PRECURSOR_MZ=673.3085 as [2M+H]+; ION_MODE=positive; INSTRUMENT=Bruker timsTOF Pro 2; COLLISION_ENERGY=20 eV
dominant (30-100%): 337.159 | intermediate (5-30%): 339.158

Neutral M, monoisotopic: 336.1508. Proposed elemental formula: C17H24N2O3S.
